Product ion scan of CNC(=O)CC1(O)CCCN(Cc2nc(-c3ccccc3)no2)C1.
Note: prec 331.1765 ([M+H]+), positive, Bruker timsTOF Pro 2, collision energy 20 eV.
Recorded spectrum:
mz,intensity
142.087,3
167.119,16
185.129,100
222.107,3
313.167,8
331.177,13
CCS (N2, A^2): 182.2
